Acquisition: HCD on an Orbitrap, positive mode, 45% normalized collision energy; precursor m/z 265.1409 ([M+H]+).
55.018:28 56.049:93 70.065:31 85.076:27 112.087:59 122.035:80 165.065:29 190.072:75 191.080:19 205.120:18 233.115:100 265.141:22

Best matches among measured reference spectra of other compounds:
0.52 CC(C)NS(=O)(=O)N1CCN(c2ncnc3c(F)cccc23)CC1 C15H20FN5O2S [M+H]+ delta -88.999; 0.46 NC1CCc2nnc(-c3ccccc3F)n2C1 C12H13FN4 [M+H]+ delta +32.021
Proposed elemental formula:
C11H16N6O2
Structure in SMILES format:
c12nc(COC)cc(=O)n1[nH]c(N1CCNCC1)n2
